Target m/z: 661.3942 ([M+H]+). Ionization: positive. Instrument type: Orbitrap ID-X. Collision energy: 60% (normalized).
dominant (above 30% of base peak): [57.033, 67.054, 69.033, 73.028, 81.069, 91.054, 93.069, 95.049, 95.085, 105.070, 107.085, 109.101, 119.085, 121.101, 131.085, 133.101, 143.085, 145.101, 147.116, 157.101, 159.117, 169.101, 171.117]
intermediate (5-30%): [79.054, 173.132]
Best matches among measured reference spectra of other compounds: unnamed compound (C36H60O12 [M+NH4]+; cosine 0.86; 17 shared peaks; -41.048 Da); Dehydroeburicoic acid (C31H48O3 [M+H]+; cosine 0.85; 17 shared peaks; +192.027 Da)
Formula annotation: C37H56O10
Class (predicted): Steroids and steroid derivatives / Cycloartanols and derivatives
Natural-product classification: Terpenoids / Triterpenoids / Cycloartane triterpenoids
Annotated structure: CC(=O)OC1CC23CC24CCC(OC2OCC(O)C(O)C2O)C(C)(C)C4CCC3C2(C)CC3OC4(CC(C)C3C12C)OCC1(C)OC14
Identify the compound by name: 26-Deoxyactein
The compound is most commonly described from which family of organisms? Ranunculaceae
